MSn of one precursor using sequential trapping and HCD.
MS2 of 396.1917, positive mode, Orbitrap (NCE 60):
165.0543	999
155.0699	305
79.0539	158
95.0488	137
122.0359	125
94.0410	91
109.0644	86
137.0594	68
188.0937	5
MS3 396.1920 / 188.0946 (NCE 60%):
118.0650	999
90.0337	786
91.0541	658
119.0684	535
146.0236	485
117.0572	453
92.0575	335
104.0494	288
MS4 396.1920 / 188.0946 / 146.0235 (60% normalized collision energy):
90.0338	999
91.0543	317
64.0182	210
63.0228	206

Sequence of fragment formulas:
C22H26N3O4+, minus C11H14NO3 gives C11H12N2O+
What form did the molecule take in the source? [M+H]+
Identify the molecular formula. C22H25N3O4
Identify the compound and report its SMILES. COc1ccc(C(=O)N2CCN(c3ccc4c(c3)CCC(=O)N4)CC2)cc1OC
Assigned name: vesnarinone
